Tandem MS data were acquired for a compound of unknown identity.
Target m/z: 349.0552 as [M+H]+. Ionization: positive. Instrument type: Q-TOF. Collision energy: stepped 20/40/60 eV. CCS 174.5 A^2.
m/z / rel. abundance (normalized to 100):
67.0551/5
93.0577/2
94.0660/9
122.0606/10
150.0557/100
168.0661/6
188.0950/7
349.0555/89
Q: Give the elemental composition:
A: C16H17BrN2O2
Q: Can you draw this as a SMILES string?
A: n1c(C(=O)N(C)c2ccc(Br)cc2C)coc1CC1CC1
